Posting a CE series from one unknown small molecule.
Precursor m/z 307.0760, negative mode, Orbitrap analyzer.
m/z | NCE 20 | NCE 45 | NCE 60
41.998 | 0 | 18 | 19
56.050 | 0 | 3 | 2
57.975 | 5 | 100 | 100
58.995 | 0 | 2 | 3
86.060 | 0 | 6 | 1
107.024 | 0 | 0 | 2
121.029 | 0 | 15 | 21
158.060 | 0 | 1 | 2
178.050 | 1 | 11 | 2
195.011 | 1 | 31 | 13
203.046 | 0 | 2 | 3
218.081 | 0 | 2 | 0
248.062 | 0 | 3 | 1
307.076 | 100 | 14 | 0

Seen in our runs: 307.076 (C14H15N2O4S-) tops the low-energy scan, 57.975 (CNS-) tops the high-energy scan.
adduct	[M-H]-
fragments	178.050 C9H8NO3-; 121.029 C7H5O2-; 57.975 CNS-; 41.998 CNO-
formula	C14H16N2O4S
name	methyl 3-[(morpholin-4-ylcarbonothioyl)carbamoyl]benzoate
smiles	C1CN(C(=S)NC(=O)c2cccc(C(=O)OC)c2)CCO1
